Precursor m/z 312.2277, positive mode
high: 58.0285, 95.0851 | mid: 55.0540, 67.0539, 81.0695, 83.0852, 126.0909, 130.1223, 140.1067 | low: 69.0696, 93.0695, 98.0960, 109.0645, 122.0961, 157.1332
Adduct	[M+H]+
Candidate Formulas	C16H29N3O3 (-1.5 ppm), C9H26FN9O2 (+3.5 ppm), C16H32ClF2N (+4.1 ppm); 7 CHNOPSFCl formulas within 5 ppm
Formula	C16H29N3O3
Smiles	CNC(=O)C1CCC(NC(=O)NC2CCCCC2CO)CC1
Instrument	Orbitrap ID-X
Collision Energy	60% (normalized)
